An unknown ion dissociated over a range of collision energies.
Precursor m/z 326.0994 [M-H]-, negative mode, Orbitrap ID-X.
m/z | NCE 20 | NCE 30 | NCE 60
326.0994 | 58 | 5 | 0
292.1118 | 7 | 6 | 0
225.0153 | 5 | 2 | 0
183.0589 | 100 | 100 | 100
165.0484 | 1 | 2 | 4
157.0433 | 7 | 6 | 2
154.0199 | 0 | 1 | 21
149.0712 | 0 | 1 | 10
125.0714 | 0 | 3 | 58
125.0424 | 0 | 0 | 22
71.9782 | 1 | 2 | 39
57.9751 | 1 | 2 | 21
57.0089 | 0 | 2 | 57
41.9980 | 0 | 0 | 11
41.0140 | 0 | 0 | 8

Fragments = 183.0589 C8H11N2OS-; 154.0199 C6H6N2OS-; 125.0424 C7H9S-; 71.9782 CN2S-; 57.9751 CNS-; 57.0089 CHN2O-; 41.9980 CNO-
Formula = C14H21N3O2S2
Smiles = CCc1c(C(=O)NNC(=S)NCC2CCCO2)csc1C
